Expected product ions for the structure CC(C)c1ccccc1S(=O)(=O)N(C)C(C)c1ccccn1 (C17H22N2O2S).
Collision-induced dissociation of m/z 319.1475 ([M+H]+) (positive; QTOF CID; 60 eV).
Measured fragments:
| Peak | mass | Abundance | Annotation |
| :--- | :--- | :--- | :--- |
| 1 | 106.066 | 1.00 | C7H8N+ |
| 2 | 78.035 | 0.41 | C5H4N+ |
| 3 | 91.055 | 0.08 | C7H7+ |
| 4 | 147.027 | 0.06 | C9H7S+ |
| 5 | 77.040 | 0.05 | C6H5+ |
| 6 | 79.055 | 0.02 | C6H7+ |
